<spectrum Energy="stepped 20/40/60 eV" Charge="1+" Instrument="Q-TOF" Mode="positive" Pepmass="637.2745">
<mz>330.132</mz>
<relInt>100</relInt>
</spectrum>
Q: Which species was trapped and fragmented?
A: [2M+Na]+
Q: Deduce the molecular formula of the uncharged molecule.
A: C16H21NO5
